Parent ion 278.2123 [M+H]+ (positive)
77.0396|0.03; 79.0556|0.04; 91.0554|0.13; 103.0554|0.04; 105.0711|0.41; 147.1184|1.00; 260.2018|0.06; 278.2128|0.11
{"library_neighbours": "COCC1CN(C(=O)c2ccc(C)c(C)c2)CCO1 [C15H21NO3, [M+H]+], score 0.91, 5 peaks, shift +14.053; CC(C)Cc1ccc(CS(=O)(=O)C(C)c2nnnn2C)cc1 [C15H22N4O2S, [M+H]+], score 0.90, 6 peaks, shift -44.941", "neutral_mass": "277.2042", "candidate_formulas": "C10H27N7S (+0.6 ppm), C14H28FNO3 (-1.1 ppm), C17H27NO2 (+3.0 ppm), C12H28ClN5 (+6.1 ppm), C14H31NO2S (-9.1 ppm); 6 CHNOPSFCl formulas within 10 ppm", "formula": "C17H27NO2", "smiles": "c1cc(CNCC2(O)CCOCC2)ccc1CC(C)C", "instrument": "Bruker timsTOF Pro 2", "collision_energy": "20/40/60 eV combined", "ccs": "177.6"}
